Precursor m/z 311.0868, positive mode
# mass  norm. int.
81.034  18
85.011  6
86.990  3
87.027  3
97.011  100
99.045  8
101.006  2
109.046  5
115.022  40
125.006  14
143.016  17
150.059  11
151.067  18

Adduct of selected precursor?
[M+H]+
Molecule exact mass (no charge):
310.0787
Possible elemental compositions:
C9H10F4N6O2 (-2.0 ppm), C14H15FN2O3S (+2.5 ppm), C19H12F2O2 (-3.3 ppm), C14H15F5S (-6.3 ppm), C13H18Cl2F2N2 (-6.4 ppm); 67 CHNOPSFCl formulas within 10 ppm
What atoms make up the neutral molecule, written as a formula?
C14H15FN2O3S
What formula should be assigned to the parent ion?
C14H16FN2O3S+
Which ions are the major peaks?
151.067 C8H8FN2+; 115.022 C5H7OS+; 85.011 C4H5S+
Present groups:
sulfone; benzene ring; aryl fluoride
Enter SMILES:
Cc1ccc(-c2noc(CC3CCCS3(=O)=O)n2)cc1F
Can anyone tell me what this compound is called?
2-{[3-(3-fluoro-4-methylphenyl)-1,2,4-oxadiazol-5-yl]methyl}-1lambda6-thiolane-1,1-dione
Instrument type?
Bruker timsTOF Pro 2
Collision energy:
40 eV
CCS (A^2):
166.5
